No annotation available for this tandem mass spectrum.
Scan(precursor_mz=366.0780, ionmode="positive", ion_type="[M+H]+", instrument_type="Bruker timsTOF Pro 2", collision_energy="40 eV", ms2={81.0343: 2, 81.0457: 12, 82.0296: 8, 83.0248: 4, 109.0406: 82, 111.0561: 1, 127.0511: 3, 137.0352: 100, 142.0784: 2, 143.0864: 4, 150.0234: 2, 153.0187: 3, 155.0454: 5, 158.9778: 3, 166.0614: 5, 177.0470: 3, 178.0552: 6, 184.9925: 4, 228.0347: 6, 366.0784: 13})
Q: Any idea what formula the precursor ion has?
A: C17H18Cl2N3O2+
Q: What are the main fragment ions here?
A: 228.0347 C11H12Cl2N+; 184.9925 C9H7Cl2+; 178.0552 C11H11Cl+; 166.0614 C7H8N3O2+; 143.0864 C11H11+; 137.0352 C6H5N2O2+; 82.0296 C4H4NO+; 81.0457 C4H5N2+
Q: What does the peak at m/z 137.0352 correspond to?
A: C6H5N2O2+
Q: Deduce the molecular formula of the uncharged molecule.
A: C17H17Cl2N3O2
Q: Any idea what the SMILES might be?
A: c1(C(=O)N2CCC(c3c(Cl)cccc3Cl)CC2)ccc(OC)nn1
